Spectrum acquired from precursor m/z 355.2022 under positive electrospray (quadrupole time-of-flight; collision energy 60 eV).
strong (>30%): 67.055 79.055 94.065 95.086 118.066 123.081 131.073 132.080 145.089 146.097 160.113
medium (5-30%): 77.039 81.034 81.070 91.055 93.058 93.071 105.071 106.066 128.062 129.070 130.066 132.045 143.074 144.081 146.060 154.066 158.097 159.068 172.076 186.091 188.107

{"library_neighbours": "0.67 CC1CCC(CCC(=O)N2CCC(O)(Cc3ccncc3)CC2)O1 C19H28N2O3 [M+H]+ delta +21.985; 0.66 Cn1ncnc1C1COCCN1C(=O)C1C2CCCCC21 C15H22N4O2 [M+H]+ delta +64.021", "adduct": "[M+H]+", "neutral_mass": "354.1943", "candidate_formulas": "C16H29F3N2OS (-1.0 ppm), C21H26N2O3 (+1.6 ppm), C11H24F6N6 (-4.9 ppm), C21H29ClF2 (+6.6 ppm), C13H27FN4O6 (+9.8 ppm); 46 CHNOPSFCl formulas within 10 ppm", "formula": "C21H26N2O3", "fragments": "160.113 C11H14N+; 146.097 C10H12N+; 132.080 C9H10N+; 131.073 C9H9N+; 123.081 C8H11O+; 95.086 C7H11+; 79.055 C6H7+; 67.055 C5H7+", "diagnostic_ions": "77.039 = phenyl", "rdbe": "10", "smiles": "CCC1(c2ccc(NC(=O)C3C4CCCCC43)cc2)CCC(=O)NC1=O"}
